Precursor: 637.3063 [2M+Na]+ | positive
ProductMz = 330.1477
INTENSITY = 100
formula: C17H22FNO3
precursor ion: C34H44F2N2NaO6+
fragments: 330.1477 C17H22FNNaO3+
instrument: Bruker timsTOF Pro 2
collision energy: 40 eV
ccs: 238.0
